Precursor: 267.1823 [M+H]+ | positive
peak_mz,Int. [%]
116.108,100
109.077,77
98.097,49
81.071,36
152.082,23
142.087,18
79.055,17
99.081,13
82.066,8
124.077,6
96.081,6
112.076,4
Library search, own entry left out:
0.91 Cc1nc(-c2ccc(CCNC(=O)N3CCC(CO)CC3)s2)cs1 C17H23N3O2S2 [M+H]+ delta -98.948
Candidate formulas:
C13H22N4O2 (+2.8 ppm), C8H23ClN8 (+6.0 ppm), C10H26N4O2S (-9.9 ppm); 7 CHNOPSFCl formulas within 10 ppm
Molecular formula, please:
C13H22N4O2
Ion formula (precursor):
C13H23N4O2+
Structural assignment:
Cn1cc(CCNC(=O)N2CCC(CO)CC2)cn1
Instrument:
Bruker timsTOF Pro 2
Which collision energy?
40 eV
Collision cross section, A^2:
154.2
